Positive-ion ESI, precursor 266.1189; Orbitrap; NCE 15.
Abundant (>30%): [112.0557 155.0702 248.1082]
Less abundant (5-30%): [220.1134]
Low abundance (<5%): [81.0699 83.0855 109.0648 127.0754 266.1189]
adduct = [M+H]+
formula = C14H16FNO3
fragments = 248.1082 C14H15FNO2+; 220.1134 C13H15FNO+; 155.0702 C8H11O3+; 127.0754 C7H11O2+; 112.0557 C6H7FN+; 81.0699 C6H9+
neutral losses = H2O (water) to 248.1082; CH2O2 (formic acid (or H2O + CO)) to 220.1134
smiles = C(=O)(O)C1CCCCC1C(=O)Nc1ccccc1F
